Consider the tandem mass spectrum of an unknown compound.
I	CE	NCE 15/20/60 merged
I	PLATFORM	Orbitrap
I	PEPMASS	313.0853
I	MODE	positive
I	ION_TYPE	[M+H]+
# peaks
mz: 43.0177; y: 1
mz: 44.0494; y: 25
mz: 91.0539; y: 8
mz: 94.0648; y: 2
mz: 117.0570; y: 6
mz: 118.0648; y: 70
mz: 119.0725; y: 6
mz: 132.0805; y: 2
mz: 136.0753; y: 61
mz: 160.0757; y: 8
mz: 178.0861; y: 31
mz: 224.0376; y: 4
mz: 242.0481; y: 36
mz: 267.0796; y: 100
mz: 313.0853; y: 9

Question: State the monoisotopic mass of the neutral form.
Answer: 312.0780
Question: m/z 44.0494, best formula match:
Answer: C2H6N+
Question: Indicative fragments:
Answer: 91.0539 = benzyl/tropylium
Question: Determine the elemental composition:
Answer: C13H16N2O5S
Question: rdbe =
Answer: 7
Question: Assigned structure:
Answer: CC(=O)N1CCc2ccc(S(=O)(=O)N(C)CC(=O)O)cc21
